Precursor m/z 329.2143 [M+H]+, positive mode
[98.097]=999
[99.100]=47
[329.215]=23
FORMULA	C19H25FN4
RDBE	9
NAME	N-[(2-fluoro-5-methylphenyl)methyl]-N-[(pyrimidin-5-yl)methyl]azepan-4-amine
SMILES	Cc1ccc(F)c(CN(Cc2cncnc2)C2CCCNCC2)c1
INSTRUMENT	Bruker timsTOF Pro 2
COLLISION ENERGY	20/40/60 eV combined
CCS	174.0
